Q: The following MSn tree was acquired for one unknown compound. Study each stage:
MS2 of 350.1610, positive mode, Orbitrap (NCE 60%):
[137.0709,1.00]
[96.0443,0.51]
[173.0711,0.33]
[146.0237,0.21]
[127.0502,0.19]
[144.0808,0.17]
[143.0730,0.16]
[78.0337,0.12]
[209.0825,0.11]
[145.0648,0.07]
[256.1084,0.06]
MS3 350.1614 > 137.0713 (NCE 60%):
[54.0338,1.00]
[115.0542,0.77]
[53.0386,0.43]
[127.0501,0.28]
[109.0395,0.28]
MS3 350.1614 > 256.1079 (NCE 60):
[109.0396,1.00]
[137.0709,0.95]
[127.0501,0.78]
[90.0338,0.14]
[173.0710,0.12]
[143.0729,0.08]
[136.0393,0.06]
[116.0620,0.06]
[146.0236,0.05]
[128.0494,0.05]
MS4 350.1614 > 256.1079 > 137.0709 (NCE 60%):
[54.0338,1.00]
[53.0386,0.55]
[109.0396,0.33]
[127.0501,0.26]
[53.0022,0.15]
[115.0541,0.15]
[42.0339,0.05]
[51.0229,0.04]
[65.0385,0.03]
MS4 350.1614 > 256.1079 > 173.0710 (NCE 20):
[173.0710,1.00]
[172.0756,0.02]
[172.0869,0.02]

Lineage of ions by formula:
C19H20N5O2+ -(C12H11N3O)-> C7H9N2O+
C19H20N5O2+ -(C5H6N2)-> C14H14N3O2+ -(C7H5NO)-> C7H9N2O+
- Ionization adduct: [M+H]+
- Formula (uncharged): C19H19N5O2
- Predicted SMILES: CCn1nc(C)cc1C(=O)Nc1cccc(C(=O)Nc2ccccn2)c1
